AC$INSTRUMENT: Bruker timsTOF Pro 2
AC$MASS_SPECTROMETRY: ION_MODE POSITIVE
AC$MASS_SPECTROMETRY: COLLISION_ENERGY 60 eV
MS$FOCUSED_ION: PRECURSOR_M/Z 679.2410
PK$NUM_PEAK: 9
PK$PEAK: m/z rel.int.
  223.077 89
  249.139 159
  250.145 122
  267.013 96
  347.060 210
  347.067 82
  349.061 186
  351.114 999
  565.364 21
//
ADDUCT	[2M+Na]+
NEUTRAL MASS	328.1257
PRECURSOR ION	C30H42F2N4NaO6S2+
FORMULA	C15H21FN2O3S
RDBE	6
GROUPS	amide, sulfone, aniline nitrogen, benzene ring, piperidine, aryl fluoride
SMILES	CS(=O)(=O)CCC(=O)NC1CCCN(c2ccccc2F)C1
